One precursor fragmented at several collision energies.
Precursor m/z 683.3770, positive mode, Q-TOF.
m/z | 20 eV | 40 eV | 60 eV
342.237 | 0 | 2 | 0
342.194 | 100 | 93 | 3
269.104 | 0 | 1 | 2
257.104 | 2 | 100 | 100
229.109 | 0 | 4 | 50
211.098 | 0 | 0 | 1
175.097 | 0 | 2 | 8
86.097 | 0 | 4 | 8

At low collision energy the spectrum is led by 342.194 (C18H24N5O2+); at high energy, 257.104 (C13H13N4O2+) takes over.
Adduct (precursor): [2M+H]+
Fragment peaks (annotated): 342.194 C18H24N5O2+; 257.104 C13H13N4O2+; 229.109 C12H13N4O+
What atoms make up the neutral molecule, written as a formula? C18H23N5O2
Structure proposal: N(C(=O)C1CC(=O)N(CC(C)C)C1)c1nnc(-c2ccc(C)cc2)[nH]1
